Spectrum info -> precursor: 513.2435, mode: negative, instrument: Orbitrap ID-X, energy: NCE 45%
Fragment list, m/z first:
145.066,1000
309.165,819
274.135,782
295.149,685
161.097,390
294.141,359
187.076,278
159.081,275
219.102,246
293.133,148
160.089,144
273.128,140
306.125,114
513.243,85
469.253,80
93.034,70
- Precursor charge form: [M-H]-
- What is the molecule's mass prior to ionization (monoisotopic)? 514.2519
- Which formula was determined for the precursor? C33H34FO4-
- Which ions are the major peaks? 309.165 C24H21-; 274.135 C20H18O-; 219.102 C13H15O3-; 187.076 C12H11O2-; 161.097 C11H13O-; 160.089 C11H12O-; 159.081 C11H11O-; 145.066 C10H9O-
- Propose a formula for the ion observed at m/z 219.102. C13H15O3-
- The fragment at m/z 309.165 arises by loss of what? C9H13FO4
- Which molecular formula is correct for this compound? C33H35FO4
- Rings/DBs: 16
- Groups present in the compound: carboxylic acid, methoxy, benzene ring, aryl fluoride
- Structure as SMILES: C(=O)(O)CC(c1cccc(OCc2ccc(-c3cc(OC)ccc3F)c(C3=CCCC3(C)C)c2)c1)C1CC1
